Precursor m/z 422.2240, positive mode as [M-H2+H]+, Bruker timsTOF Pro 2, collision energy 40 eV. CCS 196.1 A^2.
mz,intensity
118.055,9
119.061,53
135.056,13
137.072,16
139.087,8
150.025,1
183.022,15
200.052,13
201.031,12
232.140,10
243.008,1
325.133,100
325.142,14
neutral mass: 423.2304
candidate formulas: C26H34NO2P (-0.8 ppm), C20H31ClFN7 (+2.4 ppm), C20H33N5O3S (+4.6 ppm), C19H32F3N3O4 (-5.0 ppm); 70 CHNOPSFCl formulas within 10 ppm
formula: C20H33N5O3S
fragments: 325.133 C14H21N4O3S+; 183.022 C7H7N2O2S+; 139.087 C7H11N2O+; 119.061 C7H7N2+; 118.055 C4H10N2S+
smiles: O=S(=O)(NCCC1CC(=O)N(C)C1)c1ccc(NCCN2CCC(C)CC2)nc1
